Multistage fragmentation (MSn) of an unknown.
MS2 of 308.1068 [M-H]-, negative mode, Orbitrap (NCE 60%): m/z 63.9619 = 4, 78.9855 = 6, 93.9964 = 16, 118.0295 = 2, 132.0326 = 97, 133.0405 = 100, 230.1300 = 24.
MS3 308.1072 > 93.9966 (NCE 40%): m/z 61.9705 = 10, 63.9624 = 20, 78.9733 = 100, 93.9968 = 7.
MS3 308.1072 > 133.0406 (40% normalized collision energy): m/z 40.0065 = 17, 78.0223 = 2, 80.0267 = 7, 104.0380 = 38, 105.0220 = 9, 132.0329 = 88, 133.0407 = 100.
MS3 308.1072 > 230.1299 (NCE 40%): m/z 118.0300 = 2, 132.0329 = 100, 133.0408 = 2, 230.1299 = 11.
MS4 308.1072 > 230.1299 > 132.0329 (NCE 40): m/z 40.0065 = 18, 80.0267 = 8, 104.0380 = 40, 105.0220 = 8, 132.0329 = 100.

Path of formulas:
C14H18N3O3S- -(C13H14N2O)-> CH4NO2S-
C14H18N3O3S- -(C7H13NO2S)-> C7H5N2O-
C14H18N3O3S- -(CH2O2S)-> C13H16N3O- -(C6H12N)-> C7H4N2O-
{"formula": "C14H19N3O3S", "smiles": "CS(=O)(=O)N1CCC(CNc2nc3ccccc3o2)CC1"}
